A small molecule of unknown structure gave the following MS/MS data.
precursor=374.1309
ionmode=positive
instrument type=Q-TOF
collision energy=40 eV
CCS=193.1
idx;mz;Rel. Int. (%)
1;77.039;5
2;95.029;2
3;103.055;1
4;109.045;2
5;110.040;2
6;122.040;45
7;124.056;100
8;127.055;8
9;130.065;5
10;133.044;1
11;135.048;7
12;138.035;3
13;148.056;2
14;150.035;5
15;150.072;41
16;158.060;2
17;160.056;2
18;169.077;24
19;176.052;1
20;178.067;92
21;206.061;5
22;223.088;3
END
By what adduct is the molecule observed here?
[M+H]+
What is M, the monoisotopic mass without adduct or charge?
373.1227
Any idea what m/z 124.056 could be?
C7H7FN+
Single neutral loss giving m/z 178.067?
C12H8N2O
Formula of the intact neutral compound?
C22H16FN3O2
Note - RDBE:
16
Connectivity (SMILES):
O=C1CC(c2nc(-c3ccc4ccccc4c3)no2)CN1c1ccccc1F
What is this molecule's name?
1-(2-fluorophenyl)-4-[3-(naphthalen-2-yl)-1,2,4-oxadiazol-5-yl]pyrrolidin-2-one
